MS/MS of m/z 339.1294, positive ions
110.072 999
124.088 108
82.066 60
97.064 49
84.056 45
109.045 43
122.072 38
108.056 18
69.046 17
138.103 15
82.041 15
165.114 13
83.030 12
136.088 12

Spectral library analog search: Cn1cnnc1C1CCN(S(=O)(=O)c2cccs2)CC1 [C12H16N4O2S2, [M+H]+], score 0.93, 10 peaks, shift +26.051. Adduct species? [M+H]+. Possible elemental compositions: C15H25ClFO3P (+2.2 ppm), C15H19FN4O2S (+2.5 ppm), C20H19FN2S (-9.4 ppm); 72 CHNOPSFCl formulas within 10 ppm. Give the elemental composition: C15H19FN4O2S. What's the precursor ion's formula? C15H20FN4O2S+. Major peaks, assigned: 110.072 C5H8N3+, 84.056 C3H6N3+, 82.066 C5H8N+. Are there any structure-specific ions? 109.045 = fluorobenzyl. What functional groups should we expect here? sulfonamide; benzene ring; piperidine; aryl fluoride. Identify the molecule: 1-(3-fluoro-5-methylbenzenesulfonyl)-4-(4-methyl-4H-1,2,4-triazol-3-yl)piperidine. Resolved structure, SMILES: Cc1cc(F)cc(S(=O)(=O)N2CCC(c3nncn3C)CC2)c1. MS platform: Bruker timsTOF Pro 2. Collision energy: 60 eV. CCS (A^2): 177.6.
